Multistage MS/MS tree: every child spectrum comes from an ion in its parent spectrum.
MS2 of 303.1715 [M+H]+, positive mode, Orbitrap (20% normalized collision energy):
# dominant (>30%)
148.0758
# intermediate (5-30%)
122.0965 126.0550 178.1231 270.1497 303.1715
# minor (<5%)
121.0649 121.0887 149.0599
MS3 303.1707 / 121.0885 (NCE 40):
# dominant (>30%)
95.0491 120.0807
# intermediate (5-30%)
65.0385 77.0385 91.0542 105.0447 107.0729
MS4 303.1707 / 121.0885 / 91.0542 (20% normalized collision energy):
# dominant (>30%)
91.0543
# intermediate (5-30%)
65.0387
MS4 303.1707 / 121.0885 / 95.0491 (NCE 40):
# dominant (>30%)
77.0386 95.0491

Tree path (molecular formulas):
C17H23N2O3+, minus C9H12NO3 gives C8H11N+, minus CH4N gives C7H7+
What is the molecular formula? C17H22N2O3. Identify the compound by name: trichostatin A. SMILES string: CC(C=CC(=O)NO)=CC(C)C(=O)c1ccc(N(C)C)cc1.
